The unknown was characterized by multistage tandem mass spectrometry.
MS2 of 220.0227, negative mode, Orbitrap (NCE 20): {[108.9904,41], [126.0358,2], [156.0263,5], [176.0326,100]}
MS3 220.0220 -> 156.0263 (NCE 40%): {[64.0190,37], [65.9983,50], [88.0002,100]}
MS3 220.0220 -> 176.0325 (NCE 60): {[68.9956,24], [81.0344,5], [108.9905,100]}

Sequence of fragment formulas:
C8H5F3NO3- -(CHFO2)-> C7H4F2NO-
C8H5F3NO3- -(CO2)-> C7H5F3NO-
Give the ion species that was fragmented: [M-H]-
Proposed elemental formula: C8H6F3NO3
What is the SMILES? O=C(O)c1oc(C2CC2)nc1C(F)(F)F
